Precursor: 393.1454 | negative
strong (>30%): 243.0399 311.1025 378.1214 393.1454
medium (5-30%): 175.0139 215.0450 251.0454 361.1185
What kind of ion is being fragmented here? [M-H]-
Formulas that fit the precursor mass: C22H22N2O5 (-0.5 ppm), C14H24ClFN6O4 (-1.2 ppm), C13H27ClF3N4O2P (+3.7 ppm); 65 CHNOPSFCl formulas within 5 ppm
Neutral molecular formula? C22H22N2O5
Ion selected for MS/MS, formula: C22H21N2O5-
Canonical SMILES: CCCOc1cccc(C(=O)Nc2cc(NC(=O)c3ccco3)ccc2OC)c1
Compound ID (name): N-{4-methoxy-3-[(3-propoxybenzoyl)amino]phenyl}-2-furamide
Which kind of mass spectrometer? Orbitrap ID-X
CE: stepped or merged NCE 20/30/60
